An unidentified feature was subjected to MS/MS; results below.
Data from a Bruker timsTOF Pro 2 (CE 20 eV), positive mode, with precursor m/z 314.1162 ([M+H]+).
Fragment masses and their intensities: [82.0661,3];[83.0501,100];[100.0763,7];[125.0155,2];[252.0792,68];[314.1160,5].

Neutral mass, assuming [M+H]+: 314.1162 - 1.0073 = 313.1089 Da.
Accurate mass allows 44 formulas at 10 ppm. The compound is C15H20ClNO4 (+2.7 ppm, 6 rings plus double bonds).
Fragment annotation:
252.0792 C13H15ClNO2+, loss of C2H6O2
100.0763 C5H10NO+, loss of C10H11ClO3
83.0501 C5H7O+, loss of C10H14ClNO3
82.0661 C5H8N+, loss of C10H13ClO4
Likely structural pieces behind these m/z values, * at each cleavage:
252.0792 *C1(CNC(=O)Cc2ccc(Cl)cc2)CCOC1
100.0763 *NCC1(*)CCOC1
83.0501 *CC1(*)CCOC1
Taken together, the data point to C(O)COC1(CNC(=O)Cc2ccc(Cl)cc2)CCOC1 (C15H20ClNO4).
